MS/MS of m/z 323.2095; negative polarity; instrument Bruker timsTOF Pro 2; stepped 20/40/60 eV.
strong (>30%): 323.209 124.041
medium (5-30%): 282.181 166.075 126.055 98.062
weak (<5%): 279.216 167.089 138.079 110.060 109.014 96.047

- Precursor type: [M-H]-
- Ion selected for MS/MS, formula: C16H27N4O3-
- Note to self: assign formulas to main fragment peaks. 282.181 C14H24N3O3-; 166.075 C8H10N2O2-; 98.062 C5H8NO-
- Which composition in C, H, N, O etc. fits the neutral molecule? C16H28N4O3
- How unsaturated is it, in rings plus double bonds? 5
- Proposed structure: Cc1noc(C(C)C)c1NC(=O)N1CCC(N(C)CCO)C1C
